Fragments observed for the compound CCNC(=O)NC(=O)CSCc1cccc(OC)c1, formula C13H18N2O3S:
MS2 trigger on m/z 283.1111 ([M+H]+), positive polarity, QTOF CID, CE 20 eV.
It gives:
121.0656   100; 167.0534   17; 195.0483   11; 212.0749   4
CCS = 155.9
